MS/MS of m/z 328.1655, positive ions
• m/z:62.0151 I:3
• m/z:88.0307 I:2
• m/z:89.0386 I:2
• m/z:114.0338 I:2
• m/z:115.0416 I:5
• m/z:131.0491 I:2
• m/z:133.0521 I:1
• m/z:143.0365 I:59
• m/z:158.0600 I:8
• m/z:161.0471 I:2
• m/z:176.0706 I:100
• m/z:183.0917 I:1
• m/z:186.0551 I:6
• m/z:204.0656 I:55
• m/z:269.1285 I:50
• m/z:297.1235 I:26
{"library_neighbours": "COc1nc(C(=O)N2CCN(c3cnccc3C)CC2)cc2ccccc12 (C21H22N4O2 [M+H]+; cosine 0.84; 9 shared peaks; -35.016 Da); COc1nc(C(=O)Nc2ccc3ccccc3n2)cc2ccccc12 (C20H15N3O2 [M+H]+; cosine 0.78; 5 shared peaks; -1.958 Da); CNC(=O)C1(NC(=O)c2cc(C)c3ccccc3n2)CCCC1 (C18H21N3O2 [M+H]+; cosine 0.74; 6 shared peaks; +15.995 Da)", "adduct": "[M+H]+", "candidate_formulas": "C18H21N3O3 (-0.2 ppm), C12H22N7O2P (+2.9 ppm), C13H24F3N3OS (-3.0 ppm); 17 CHNOPSFCl formulas within 5 ppm", "formula": "C18H21N3O3", "precursor_ion": "C18H22N3O3+", "smiles": "CNC(=O)C1(NC(=O)c2cc3ccccc3c(OC)n2)CCCC1", "instrument": "Orbitrap ID-X, MSn scans merged into one pseudo-MS2", "collision_energy": "stepped or merged NCE 15/20/40/60"}
